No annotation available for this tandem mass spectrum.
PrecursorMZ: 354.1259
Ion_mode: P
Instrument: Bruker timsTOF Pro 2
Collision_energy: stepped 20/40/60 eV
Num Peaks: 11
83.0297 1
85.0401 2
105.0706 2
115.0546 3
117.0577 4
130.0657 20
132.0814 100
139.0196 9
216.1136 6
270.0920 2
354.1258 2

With [M+H]+ as the ion type, we get M = 354.1259 - 1.0073 = 353.1186.
Even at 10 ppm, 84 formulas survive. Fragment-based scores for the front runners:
C12H16FN9OS +1.0 ppm, 100%
C19H16FN3O3 +3.0 ppm, 100%
C9H14F3N9O3 +4.1 ppm, 100%
C7H16F5N9S +4.7 ppm, 100%
The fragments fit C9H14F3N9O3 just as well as C19H16FN3O3, but the true formula is C19H16FN3O3 (+3.0 ppm, RDBE 13).
Interpreting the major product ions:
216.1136 C12H14N3O+, loss of C7H3FO2
139.0196 C7H4FO2+, loss of C12H13N3O
117.0577 C8H7N+, loss of C11H10FN2O3
115.0546 C9H7+, loss of C10H10FN3O3
Answer: C19H16FN3O3, Cc1nnc(C2Cc3ccccc3CN2C(=O)c2c(O)cccc2F)o1
